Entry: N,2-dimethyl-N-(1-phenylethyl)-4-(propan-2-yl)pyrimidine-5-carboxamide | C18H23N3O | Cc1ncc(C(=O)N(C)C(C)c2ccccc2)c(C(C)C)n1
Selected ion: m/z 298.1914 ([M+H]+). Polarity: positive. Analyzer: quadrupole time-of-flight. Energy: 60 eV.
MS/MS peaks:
strong (>30%): 77.0391 [C6H5+] 79.0547 [C6H7+] 103.0550 [C8H7+] 105.0706 [C8H9+] 121.0766 [C7H9N2+] 133.0768 [C8H9N2+]
medium (5-30%): 80.0509 94.0658
